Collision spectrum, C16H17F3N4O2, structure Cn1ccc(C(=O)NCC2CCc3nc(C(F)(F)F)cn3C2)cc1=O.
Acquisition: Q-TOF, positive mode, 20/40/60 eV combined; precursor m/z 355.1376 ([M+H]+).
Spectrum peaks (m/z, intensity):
315.126 Th / 1.00
335.132 Th / 0.34
355.138 Th / 0.16
136.040 Th / 0.15
163.067 Th / 0.11
80.050 Th / 0.11
183.073 Th / 0.10
108.045 Th / 0.08
295.118 Th / 0.08
161.071 Th / 0.07
203.080 Th / 0.05
287.130 Th / 0.04
